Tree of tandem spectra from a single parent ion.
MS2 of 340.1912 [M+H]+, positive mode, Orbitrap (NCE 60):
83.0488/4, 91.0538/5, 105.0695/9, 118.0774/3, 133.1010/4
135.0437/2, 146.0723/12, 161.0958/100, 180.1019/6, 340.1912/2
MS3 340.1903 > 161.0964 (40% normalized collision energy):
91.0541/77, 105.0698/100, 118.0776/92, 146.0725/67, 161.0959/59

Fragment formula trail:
C21H26NO3+ -(C10H13NO2)-> C11H13O+
FORMULA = C21H25NO3
SMILES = CCCc1cc2c(cc1NC(=O)c1ccc(C(C)(C)C)cc1)OCO2
